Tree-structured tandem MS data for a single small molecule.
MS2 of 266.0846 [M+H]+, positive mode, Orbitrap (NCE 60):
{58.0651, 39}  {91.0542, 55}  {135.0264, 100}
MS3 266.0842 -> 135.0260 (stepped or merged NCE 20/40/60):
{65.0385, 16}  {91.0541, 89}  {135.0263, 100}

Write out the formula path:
C13H16NO3S+ -(C5H9NO3)-> C8H7S+
formula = C13H15NO3S
smiles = CC(C)(NC(=O)C1CSc2ccccc21)C(=O)O
